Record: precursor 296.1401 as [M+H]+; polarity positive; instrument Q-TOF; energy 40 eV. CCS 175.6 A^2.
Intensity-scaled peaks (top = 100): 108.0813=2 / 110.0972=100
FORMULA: C17H17N3O2
SMILES: c1ccc2oc(-c3noc(C45CCCN4CCC5)n3)cc2c1
